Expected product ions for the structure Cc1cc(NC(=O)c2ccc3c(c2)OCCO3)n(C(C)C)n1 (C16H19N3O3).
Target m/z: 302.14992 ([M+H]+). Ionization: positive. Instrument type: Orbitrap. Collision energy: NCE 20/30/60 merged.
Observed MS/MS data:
105.06955, 7 C8H9+
124.05016, 14 C5H6N3O+
163.03855, 100 C9H7O3+
242.09224, 40 C13H12N3O2+
260.10278, 76 C13H14N3O3+
302.14997, 38 C16H20N3O3+
